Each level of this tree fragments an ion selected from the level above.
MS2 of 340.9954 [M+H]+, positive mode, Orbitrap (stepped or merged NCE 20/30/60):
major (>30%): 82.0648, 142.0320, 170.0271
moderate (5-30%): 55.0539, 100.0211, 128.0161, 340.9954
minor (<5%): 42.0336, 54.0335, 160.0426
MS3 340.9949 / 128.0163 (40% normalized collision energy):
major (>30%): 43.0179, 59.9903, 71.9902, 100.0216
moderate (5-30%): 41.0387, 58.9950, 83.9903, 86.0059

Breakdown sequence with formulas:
C13H14BrN2O2S+, minus C8H8BrNO gives C5H6NOS+
formula: C13H13BrN2O2S
smiles: c1cccc(Br)c1NC(=O)CSc1nc(C)c(C)o1
name: N-(2-bromophenyl)-2-[(4,5-dimethyl-1,3-oxazol-2-yl)sulfanyl]acetamide
